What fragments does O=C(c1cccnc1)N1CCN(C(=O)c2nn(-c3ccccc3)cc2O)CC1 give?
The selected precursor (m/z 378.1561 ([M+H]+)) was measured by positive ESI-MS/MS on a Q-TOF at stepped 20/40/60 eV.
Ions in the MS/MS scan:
Mz:77.0395 height:6 ann:C6H5+
Mz:78.0352 height:4 ann:C5H4N+
Mz:104.0502 height:9
Mz:106.0296 height:8 ann:C6H4NO+
Mz:132.0452 height:3 ann:C8H6NO+
Mz:187.0513 height:100 ann:C10H7N2O2+
Mz:192.1146 height:4 ann:C10H14N3O+
Mz:292.0726 height:3
Mz:378.1569 height:55 ann:C20H20N5O3+
Ion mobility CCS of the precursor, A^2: 187.0
